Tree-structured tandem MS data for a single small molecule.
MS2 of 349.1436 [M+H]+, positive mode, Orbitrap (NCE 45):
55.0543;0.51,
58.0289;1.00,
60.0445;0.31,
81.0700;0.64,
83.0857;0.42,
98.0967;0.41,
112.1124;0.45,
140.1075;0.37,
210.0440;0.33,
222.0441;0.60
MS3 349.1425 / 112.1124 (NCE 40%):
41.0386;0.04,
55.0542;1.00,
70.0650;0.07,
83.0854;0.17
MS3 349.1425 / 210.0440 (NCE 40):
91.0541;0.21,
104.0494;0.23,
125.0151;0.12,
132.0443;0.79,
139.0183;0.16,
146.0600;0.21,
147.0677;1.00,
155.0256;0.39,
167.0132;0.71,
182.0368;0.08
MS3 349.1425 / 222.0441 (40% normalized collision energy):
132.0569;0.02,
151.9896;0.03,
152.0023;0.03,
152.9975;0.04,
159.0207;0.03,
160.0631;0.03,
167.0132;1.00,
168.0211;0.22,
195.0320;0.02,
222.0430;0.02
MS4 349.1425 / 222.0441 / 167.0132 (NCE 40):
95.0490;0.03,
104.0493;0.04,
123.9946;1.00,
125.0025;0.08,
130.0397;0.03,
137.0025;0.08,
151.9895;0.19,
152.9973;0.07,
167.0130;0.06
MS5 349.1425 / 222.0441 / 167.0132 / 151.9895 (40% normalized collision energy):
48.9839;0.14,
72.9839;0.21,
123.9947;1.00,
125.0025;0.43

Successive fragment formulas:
C17H22ClN4O2+, minus C10H8ClN3O2 gives C7H14N+
C17H22ClN4O2+, minus C8H13NO gives C9H9ClN3O+
{"formula": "C17H21ClN4O2", "smiles": "COc1cc(-c2cn(CC(=O)NC3CCCCC3)nn2)ccc1Cl"}
